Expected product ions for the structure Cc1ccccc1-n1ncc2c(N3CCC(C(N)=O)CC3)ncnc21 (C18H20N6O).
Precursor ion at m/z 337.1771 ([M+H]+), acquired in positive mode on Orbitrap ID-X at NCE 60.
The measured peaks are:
mz = [238.1086,292.1560,264.1244,337.1771,211.0978,226.1090,223.0852,320.1505];
intensity = [1.00,0.28,0.23,0.22,0.09,0.06,0.06,0.06];
ann = ["C13H12N5+","C17H18N5+","C15H14N5+","C18H21N6O+","C12H11N4+","C12H12N5+","C12H9N5+","C18H18N5O+"]
